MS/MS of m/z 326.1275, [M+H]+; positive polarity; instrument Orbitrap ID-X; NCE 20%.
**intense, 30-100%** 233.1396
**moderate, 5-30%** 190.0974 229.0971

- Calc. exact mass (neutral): 325.1209
- Which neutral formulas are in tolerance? C13H19N5O3S (-2.0 ppm), C12H23NO7S (+2.2 ppm), C14H20N3O4P (+3.3 ppm); 20 CHNOPSFCl formulas within 5 ppm
- Neutral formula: C13H19N5O3S
- Note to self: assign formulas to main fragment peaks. 233.1396 C12H17N4O+, 190.0974 C10H12N3O+
